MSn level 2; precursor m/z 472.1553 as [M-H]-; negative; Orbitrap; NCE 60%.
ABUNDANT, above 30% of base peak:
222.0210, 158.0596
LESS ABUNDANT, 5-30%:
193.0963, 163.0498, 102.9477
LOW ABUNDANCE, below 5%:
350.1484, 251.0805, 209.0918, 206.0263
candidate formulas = C23H27N3O6S (+1.1 ppm), C26H24ClN5O2 (+1.5 ppm), C22H29ClFNO7 (+1.9 ppm); 137 CHNOPSFCl formulas within 5 ppm
formula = C23H27N3O6S
name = N,N-diethyl-3,4-dimethoxy-5-{[(4-methyl-2-oxo-1,2-dihydroquinolin-6-yl)sulfonyl]amino}benzamide
smiles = CCN(CC)C(=O)c1cc(NS(=O)(=O)c2ccc3[nH]c(=O)cc(C)c3c2)c(OC)c(OC)c1
